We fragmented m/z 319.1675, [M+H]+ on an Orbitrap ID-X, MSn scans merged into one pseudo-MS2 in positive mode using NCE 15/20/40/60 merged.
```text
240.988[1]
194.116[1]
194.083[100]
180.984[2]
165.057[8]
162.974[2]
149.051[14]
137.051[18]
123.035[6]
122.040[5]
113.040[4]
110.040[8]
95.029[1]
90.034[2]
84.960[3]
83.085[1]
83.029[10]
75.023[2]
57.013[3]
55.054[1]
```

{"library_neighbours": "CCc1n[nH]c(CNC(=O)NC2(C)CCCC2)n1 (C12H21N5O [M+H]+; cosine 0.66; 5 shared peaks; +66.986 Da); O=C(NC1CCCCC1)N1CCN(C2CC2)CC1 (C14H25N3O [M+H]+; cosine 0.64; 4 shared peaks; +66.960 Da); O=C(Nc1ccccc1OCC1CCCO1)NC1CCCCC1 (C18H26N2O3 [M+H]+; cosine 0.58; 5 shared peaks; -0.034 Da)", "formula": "C15H19FN6O", "fragments": "194.083 C8H9FN5+; 165.057 C7H6FN4+", "rdbe": "9", "smiles": "Fc1ccc(-n2nnnc2CNC(=O)NC2CCCCC2)cc1"}
